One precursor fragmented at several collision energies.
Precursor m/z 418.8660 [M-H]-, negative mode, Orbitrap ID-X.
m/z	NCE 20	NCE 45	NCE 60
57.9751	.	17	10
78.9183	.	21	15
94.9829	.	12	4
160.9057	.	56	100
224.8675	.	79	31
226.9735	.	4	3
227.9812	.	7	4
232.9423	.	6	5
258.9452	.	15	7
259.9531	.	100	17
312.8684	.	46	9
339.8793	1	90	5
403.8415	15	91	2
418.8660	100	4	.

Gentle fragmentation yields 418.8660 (C12H8BrN2O2S4-) as the main ion, while stronger fragmentation makes 160.9057 (C4H2BrS-) the main ion.
Fragments: 403.8415 C11H5BrN2O2S4-, 259.9531 C11H4N2S3-, 258.9452 C11H3N2S3-, 224.8675 C4H2BrO2S2-, 160.9057 C4H2BrS-, 78.9183 Br-
Formula: C12H9BrN2O2S4
Smiles: CSc1nc2ccc(NS(=O)(=O)c3ccc(Br)s3)cc2s1
Name: Cyto6H6
